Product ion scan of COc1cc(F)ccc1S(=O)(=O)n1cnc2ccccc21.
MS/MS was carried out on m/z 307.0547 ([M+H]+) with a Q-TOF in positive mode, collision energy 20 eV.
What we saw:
m=97.0451 i=4
m=141.0352 i=9
m=189.0022 i=100
m=190.9988 i=6
m=307.0554 i=23
